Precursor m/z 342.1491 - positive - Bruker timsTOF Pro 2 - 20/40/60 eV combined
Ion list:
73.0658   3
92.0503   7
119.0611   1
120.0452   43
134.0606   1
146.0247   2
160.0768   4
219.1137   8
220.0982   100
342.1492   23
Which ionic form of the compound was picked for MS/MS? [M+H]+
Elemental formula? C15H23N3O4S
What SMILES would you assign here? CCC(OC)C(=O)Nc1ccc(C(=O)N=S(C)(=O)N(C)C)cc1
